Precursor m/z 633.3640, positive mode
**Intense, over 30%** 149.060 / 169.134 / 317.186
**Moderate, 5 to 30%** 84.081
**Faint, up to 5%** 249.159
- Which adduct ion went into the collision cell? [2M+H]+
- Neutral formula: C18H24N2O3
- Annotate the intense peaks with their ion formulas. 317.186 C18H25N2O3+; 169.134 C9H17N2O+; 149.060 C9H9O2+; 84.081 C5H10N+
- Which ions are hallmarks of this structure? 84.081 = tetrahydropyridinium (piperidine type)
- What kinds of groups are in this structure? amide, phenol, benzene ring, piperidine
- 2D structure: CCc1ccc(O)c(C(=O)N2CCC(NC(=O)C3CC3)CC2)c1
- Instrument: Bruker timsTOF Pro 2
- Energy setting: 20/40/60 eV combined
- CCS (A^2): 239.2
